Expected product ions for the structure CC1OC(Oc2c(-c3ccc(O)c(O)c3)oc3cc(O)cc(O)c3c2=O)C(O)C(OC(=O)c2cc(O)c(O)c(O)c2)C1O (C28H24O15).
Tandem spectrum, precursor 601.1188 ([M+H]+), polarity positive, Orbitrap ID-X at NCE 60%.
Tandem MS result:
tall (above 30% of base peak): 153.0184
medium (5-30%): 143.0340, 303.0516
short (below 5%): 79.0176, 125.0234
